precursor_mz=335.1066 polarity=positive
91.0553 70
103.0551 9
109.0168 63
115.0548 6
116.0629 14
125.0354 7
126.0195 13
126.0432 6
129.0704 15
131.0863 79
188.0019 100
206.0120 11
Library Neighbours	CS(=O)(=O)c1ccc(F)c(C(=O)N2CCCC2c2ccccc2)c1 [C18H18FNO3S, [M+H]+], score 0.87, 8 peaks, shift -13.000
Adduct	[M+H]+
Formula	C16H18N2O4S
Rdbe	9
Groups	amide, sulfone, benzene ring
Smiles	CS(=O)(=O)Cc1nc(C(=O)NCC2(c3ccccc3)CC2)co1
Instrument	Bruker timsTOF Pro 2
Collision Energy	40 eV
Ccs	182.3
